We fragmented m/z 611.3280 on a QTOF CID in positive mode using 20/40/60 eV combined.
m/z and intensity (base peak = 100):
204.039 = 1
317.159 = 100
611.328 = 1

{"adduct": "[2M+Na]+", "formula": "C14H22N4O3", "fragments": "317.159 C14H22N4NaO3+", "smiles": "COC(=O)c1cc(NC(=O)N2CCCCCCC2)nn1C", "name": "methyl 3-[(azocane-1-carbonyl)amino]-1-methyl-1H-pyrazole-5-carboxylate"}
